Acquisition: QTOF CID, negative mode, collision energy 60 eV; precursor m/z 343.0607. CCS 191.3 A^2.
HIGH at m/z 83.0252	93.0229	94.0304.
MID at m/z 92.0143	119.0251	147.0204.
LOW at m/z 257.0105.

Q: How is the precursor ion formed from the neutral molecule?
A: [M-H]-
Q: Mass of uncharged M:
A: 344.0676
Q: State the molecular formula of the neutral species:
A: C16H13ClN4O3
Q: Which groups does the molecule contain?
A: amide; benzene ring; pyridine; aryl chloride
Q: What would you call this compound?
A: N-[(4-chlorophenyl)(5-methyl-1,2,4-oxadiazol-3-yl)methyl]-5-hydroxypyridine-3-carboxamide
Q: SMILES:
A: Cc1nc(C(NC(=O)c2cncc(O)c2)c2ccc(Cl)cc2)no1
